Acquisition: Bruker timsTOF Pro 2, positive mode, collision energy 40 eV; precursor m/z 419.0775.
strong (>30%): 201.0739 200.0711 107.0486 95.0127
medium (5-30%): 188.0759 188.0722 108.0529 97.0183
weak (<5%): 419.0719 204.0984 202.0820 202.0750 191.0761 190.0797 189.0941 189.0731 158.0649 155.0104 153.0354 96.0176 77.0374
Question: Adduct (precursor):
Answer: [M+Na]+
Question: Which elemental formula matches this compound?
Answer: C21H17ClN2O4
Question: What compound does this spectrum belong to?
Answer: 5-chloro-N-{[4-(furan-2-amido)phenyl]methyl}-2,3-dihydro-1-benzofuran-2-carboxamide
Question: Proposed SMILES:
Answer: c1c(Cl)ccc2c1CC(C(=O)NCc1ccc(NC(=O)c3ccco3)cc1)O2
